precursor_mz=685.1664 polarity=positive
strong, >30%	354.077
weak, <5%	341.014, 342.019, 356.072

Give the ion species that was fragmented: [2M+Na]+
Formula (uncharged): C17H17NO4S
Instrument: Bruker timsTOF Pro 2
Collision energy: 40 eV
CCS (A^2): 238.9
